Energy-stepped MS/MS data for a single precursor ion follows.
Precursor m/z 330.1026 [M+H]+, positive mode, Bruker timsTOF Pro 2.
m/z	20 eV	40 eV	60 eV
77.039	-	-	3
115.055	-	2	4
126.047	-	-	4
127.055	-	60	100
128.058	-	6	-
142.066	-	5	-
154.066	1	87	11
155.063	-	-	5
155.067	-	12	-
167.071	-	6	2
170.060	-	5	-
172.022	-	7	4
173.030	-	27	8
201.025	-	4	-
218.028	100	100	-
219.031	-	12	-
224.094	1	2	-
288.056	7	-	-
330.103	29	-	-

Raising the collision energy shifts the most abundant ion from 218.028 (C11H8NO2S+) to 127.055 (C10H7+).
{"formula": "C15H15N5O2S", "smiles": "CCCn1nnnc1CN1c2cccc3cccc(c23)S1(=O)=O"}
